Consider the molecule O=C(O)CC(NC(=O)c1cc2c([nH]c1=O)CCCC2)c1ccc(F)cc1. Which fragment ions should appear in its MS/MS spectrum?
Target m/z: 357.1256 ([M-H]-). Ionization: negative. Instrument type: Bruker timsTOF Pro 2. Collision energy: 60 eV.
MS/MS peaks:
dominant: m/z 120.0456 / 146.0617 / 148.0773 / 173.0727 / 191.0830
intermediate: m/z 144.0441 / 145.0784
minor: m/z 145.0401
CCS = 189.8
